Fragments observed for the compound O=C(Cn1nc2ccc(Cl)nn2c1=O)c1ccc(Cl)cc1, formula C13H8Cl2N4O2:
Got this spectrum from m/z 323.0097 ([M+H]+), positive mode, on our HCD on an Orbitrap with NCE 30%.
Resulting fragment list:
strong (>30%): 138.9941 [C7H4ClO+] 166.0052 183.0067 [C6H4ClN4O+] 323.0100 [C13H9Cl2N4O2+]
medium (5-30%): 125.0149 [C7H6Cl+] 133.0519 153.0098 [C8H6ClO+] 155.9956 168.0208 171.0066 [C5H4ClN4O+] 194.0003 252.0092 304.9993 [C13H7Cl2N4O+]
weak (<5%): 280.0040
